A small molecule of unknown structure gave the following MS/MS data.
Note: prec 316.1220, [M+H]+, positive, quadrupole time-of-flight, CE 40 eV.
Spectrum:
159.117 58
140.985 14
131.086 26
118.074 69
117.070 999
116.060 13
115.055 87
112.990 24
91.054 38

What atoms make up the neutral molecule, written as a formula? C17H18ClN3O. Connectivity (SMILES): CC(NC(=O)c1ncncc1Cl)C1CCCc2ccccc21.
